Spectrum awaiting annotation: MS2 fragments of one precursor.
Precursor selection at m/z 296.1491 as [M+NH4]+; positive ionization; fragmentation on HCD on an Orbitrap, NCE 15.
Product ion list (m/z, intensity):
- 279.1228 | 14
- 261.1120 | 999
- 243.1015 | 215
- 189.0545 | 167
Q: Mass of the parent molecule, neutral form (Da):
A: 278.1154
Q: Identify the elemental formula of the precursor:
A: C15H22NO5+
Q: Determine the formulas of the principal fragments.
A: 261.1120 C15H17O4+, 243.1015 C15H15O3+, 189.0545 C11H9O3+
Q: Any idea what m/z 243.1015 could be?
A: C15H15O3+
Q: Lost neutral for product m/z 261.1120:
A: H5NO
Q: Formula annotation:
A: C15H18O5
Q: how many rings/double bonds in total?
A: 7
Q: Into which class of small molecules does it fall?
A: Coumarins and derivatives
Q: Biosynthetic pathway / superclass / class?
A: Shikimates and Phenylpropanoids / Coumarins
Q: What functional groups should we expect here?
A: alcohol; methoxy; benzene ring
Q: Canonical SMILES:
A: C(C)(C)(O)C(O)Cc1c(OC)ccc2ccc(=O)oc12
Q: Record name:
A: Meranzin
